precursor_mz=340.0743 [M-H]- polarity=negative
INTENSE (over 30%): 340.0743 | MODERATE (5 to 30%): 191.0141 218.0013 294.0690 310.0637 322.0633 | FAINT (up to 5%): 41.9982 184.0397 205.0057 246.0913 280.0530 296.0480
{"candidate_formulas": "C10H17F5NO4P (+0.1 ppm), C17H18ClF2NS (-0.2 ppm), C19H16ClNO3 (-0.9 ppm), C17H12FN3O4 (+1.2 ppm); 44 CHNOPSFCl formulas within 5 ppm", "formula": "C19H16ClNO3", "neutral_losses": "CH2O (formaldehyde) to 310.0637", "rdbe": "12", "groups": "amide, alcohol, benzene ring, furan, aryl chloride", "smiles": "Cc1cccc(C(=O)Nc2ccc(-c3ccc(CO)o3)c(Cl)c2)c1", "instrument": "Orbitrap ID-X, MSn scans merged into one pseudo-MS2", "collision_energy": "NCE 20/40/45/60 merged"}
